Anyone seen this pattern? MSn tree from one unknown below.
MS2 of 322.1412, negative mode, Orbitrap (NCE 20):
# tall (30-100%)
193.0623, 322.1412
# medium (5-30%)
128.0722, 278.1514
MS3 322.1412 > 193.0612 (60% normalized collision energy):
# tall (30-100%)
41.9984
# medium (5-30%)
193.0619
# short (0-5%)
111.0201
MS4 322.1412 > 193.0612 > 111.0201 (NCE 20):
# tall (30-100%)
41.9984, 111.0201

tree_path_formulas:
C15H20N3O5- -(C6H11NO2)-> C9H9N2O3- -(C5H6O)-> C4H3N2O2-
Adduct: [M-H]-
Formula: C15H21N3O5
Smiles: CC1(C(=O)O)CCN(C(=O)C2CCC3(CC2)NC(=O)NC3=O)C1
